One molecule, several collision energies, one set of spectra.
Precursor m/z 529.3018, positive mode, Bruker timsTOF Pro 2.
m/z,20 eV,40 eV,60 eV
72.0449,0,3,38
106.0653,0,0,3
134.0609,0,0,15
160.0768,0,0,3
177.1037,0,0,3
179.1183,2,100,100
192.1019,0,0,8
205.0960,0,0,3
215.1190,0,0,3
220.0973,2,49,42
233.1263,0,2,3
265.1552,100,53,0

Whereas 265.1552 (C14H21N2O3+) is the most intense fragment under gentle conditions, 179.1183 (C10H15N2O+) prevails under harsh ones.
Q: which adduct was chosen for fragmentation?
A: [2M+H]+
Q: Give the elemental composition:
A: C14H20N2O3
Q: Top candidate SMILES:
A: COCCC(=O)Nc1ccc(C)c(C(=O)N(C)C)c1
